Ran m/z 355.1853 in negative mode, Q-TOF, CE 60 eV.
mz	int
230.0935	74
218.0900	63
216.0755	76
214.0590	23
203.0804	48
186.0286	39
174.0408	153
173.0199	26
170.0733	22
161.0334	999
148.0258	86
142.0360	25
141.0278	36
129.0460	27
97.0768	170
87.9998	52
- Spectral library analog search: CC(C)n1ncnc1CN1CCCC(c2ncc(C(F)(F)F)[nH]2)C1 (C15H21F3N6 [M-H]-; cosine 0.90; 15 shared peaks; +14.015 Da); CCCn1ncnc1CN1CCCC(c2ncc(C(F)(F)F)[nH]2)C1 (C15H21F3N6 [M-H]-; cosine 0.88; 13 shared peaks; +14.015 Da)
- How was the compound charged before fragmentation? [M-H]-
- Candidate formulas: C16H23F3N6 (-3.0 ppm), C18H26F6 (-3.6 ppm), C18H26F2N2O3 (+4.0 ppm), C26H25F (-4.1 ppm); 48 CHNOPSFCl formulas within 10 ppm
- Composition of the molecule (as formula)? C16H23F3N6
- Which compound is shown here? 1-{[1-(2-methylpropyl)-1H-1,2,4-triazol-5-yl]methyl}-3-[5-(trifluoromethyl)-1H-imidazol-2-yl]piperidine
- What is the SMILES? CC(C)Cn1ncnc1CN1CCCC(c2ncc(C(F)(F)F)[nH]2)C1
